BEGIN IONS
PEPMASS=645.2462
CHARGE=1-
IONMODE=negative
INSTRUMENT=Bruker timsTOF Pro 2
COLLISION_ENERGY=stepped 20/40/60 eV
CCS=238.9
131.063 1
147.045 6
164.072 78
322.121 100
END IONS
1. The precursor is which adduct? [2M-H]-
2. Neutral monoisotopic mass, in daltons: 323.1270
3. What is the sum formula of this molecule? C18H17N3O3
4. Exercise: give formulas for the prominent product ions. 322.121 C18H16N3O3-; 164.072 C9H10NO2-; 147.045 C9H7O2-
5. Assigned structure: O=C(Cc1cn2ccccc2n1)NC(Cc1ccccc1)C(=O)O
